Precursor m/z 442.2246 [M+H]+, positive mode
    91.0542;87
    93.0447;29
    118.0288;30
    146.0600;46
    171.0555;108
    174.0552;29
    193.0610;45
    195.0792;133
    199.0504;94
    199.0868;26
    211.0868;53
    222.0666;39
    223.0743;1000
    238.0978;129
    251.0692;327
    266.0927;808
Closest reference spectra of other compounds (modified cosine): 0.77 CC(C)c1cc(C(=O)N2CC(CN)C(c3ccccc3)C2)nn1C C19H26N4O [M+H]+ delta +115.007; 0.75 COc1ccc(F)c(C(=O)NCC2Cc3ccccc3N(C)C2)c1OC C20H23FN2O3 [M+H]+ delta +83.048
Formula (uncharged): C26H27N5O2
Ion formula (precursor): C26H28N5O2+
Informative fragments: 91.0542 = benzyl/tropylium
Best-matching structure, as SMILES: COc1ccc(-n2ncc(C(=O)N3CCN(Cc4ccccc4)CC3)c2-n2cccc2)cc1
MS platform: Orbitrap ID-X
Which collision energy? NCE 60
